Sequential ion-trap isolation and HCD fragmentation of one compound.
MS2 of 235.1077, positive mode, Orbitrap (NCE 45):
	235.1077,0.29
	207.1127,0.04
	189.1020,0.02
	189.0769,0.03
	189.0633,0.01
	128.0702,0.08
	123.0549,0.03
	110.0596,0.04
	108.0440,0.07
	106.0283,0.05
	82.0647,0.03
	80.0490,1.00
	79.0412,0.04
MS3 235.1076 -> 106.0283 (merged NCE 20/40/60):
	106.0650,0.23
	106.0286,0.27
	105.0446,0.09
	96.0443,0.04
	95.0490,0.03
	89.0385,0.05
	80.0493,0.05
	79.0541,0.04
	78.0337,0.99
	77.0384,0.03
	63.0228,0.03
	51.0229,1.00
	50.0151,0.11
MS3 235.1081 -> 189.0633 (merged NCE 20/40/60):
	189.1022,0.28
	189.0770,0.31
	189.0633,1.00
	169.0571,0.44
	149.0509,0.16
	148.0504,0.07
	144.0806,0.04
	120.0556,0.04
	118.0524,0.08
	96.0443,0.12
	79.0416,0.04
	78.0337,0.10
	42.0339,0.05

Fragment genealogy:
C12H15N2O3+ -(C6H11NO2)-> C6H4NO+
{"adduct": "[M+H]+", "formula": "C12H14N2O3", "smiles": "n1ccc(C(=O)N2CCCC(C(=O)O)C2)cc1"}
